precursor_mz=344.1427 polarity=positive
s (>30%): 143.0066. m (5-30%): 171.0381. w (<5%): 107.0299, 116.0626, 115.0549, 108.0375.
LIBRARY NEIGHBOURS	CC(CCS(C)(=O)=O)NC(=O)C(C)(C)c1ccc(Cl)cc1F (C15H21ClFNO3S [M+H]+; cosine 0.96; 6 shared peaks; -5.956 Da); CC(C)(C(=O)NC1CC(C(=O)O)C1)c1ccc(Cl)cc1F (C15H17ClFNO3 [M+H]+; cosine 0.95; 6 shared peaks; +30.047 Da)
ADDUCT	[M+H]+
FORMULA	C17H23ClFNO3
PRECURSOR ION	C17H24ClFNO3+
GROUPS	amide, alcohol, benzene ring, aryl fluoride, aryl chloride
SMILES	CC(C)(C(=O)NCC1(CCO)CCOC1)c1ccc(Cl)cc1F
INSTRUMENT	Bruker timsTOF Pro 2
COLLISION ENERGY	60 eV
CCS	173.6
